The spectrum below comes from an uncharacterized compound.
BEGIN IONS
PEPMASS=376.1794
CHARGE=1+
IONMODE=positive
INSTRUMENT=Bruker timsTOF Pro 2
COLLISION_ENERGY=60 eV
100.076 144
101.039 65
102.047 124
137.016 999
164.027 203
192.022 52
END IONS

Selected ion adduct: [M+H]+. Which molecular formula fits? C20H26ClN3O2. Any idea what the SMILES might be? Clc1cccc(-c2nc(CN3CCCC(CN4CCOCC4)C3)co2)c1.
